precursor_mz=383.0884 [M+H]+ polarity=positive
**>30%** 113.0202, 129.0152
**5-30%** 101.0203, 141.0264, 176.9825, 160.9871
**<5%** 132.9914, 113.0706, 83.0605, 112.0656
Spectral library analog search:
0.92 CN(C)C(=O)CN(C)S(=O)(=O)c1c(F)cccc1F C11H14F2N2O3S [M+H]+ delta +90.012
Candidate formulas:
C17H16F2N2O4S (+3.2 ppm), C19H23ClO2S2 (-4.4 ppm), C8H15F5N8S2 (+7.8 ppm), C14H16FN6O2PS (+8.9 ppm); 189 CHNOPSFCl formulas within 10 ppm
Molecular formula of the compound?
C17H16F2N2O4S
Major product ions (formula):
176.9825 C6H3F2O2S+; 132.9914 C5H3F2S+; 113.0202 C6H3F2+
Structure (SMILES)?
O=C(Oc1ccccc1)N1CCN(S(=O)(=O)c2ccc(F)cc2F)CC1
Instrument:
Bruker timsTOF Pro 2
Energy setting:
60 eV
Collision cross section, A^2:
181.7
